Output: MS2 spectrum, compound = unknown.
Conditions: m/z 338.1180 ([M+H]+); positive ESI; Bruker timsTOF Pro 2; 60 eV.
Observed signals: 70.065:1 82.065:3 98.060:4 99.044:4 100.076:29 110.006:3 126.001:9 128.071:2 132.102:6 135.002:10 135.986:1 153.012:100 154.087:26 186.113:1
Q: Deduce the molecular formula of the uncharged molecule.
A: C15H19N3O4S
Q: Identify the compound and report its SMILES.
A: COCC1COCCN1C(=O)CCn1cnc2sccc2c1=O
Q: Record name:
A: 3-{3-[3-(methoxymethyl)morpholin-4-yl]-3-oxopropyl}-3H,4H-thieno[2,3-d]pyrimidin-4-one
